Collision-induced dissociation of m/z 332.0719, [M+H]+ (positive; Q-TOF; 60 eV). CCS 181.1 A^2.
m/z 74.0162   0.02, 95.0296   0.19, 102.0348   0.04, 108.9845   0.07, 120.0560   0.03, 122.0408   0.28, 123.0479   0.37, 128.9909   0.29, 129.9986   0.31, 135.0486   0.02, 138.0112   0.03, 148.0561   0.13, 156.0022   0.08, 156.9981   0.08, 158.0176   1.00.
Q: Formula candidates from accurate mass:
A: C10H19FNO6PS (-2.6 ppm), C15H11ClFN5O (+3.0 ppm), C9H18NO10P (-6.7 ppm), C10H11ClF5N5 (+7.0 ppm); 80 CHNOPSFCl formulas within 10 ppm
Q: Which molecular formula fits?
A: C15H11ClFN5O
Q: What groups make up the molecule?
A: lactam; nitrile; benzene ring; aryl fluoride; aryl chloride
Q: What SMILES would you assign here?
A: c1nc(C#N)cnc1NC1CCN(c2ccc(F)c(Cl)c2)C1=O
